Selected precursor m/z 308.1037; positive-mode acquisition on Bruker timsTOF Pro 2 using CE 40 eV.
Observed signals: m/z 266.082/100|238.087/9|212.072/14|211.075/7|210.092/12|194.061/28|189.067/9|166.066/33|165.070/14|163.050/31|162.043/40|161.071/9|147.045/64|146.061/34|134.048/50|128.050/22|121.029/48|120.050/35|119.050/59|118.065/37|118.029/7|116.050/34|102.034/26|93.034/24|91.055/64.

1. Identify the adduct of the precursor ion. [M+H]+
2. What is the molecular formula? C17H13N3O3
3. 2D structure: c1cc(OCCOc2ccc(C#N)cc2)cc(-c2nnco2)c1
